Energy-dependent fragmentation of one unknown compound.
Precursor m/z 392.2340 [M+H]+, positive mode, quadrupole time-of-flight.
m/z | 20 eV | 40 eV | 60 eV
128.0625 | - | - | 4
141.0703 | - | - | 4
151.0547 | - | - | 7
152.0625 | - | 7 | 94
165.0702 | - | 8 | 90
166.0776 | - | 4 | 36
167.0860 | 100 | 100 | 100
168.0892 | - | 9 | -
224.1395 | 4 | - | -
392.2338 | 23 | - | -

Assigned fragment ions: 167.0860 C13H11+; 166.0776 C13H10+; 165.0702 C13H9+. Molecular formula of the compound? C24H29N3O2. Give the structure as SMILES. OC(COC(c1ccccc1)c1ccccc1)CN1CCC(c2ccn[nH]2)CC1.
